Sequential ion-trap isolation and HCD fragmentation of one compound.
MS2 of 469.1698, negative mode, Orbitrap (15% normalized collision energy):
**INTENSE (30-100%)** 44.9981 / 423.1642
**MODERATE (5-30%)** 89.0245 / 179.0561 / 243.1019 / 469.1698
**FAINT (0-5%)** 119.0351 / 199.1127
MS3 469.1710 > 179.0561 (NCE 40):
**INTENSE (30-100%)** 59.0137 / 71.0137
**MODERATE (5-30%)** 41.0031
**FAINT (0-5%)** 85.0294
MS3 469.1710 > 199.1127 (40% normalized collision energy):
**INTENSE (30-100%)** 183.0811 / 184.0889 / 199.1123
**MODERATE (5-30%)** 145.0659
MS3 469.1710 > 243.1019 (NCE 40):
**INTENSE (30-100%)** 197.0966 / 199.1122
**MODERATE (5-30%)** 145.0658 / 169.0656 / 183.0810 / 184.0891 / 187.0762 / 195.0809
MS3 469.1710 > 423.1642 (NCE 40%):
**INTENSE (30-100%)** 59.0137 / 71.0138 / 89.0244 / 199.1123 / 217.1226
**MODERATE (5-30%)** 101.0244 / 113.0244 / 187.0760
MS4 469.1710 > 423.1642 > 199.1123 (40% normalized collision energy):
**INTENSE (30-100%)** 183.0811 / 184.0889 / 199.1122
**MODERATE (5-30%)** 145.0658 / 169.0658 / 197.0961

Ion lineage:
C22H29O11- -(C16H18O5)-> C6H11O6-
C22H29O11- -(C8H14O10)-> C14H15O-
C22H29O11- -(C7H14O8)-> C15H15O3-
C22H29O11- -(CH2O2)-> C21H27O9- -(C7H12O8)-> C14H15O-
adduct: [M+HCOO]-
formula: C21H28O9
smiles: CC1=C2C(=O)C=C(COC3OC(CO)C(O)C(O)C3O)C2C2OC(=O)C(C)C2CC1
name: Crepidiaside B
